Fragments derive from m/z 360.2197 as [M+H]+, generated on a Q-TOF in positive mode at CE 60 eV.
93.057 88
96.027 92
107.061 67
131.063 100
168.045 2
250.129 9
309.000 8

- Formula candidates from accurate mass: C19H26FN5O (+0.8 ppm), C10H29N7O7 (-1.2 ppm), C14H26F5N5 (+4.4 ppm), C16H32F3NO2S (+5.1 ppm), C21H29NO4 (+7.7 ppm); 28 CHNOPSFCl formulas within 10 ppm
- Elemental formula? C19H26FN5O
- For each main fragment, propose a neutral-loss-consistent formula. 107.061 C6H7N2+
- Connectivity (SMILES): CCN1C(=O)CCC(CNC(C)c2cncc(F)c2)C1c1cnn(C)c1
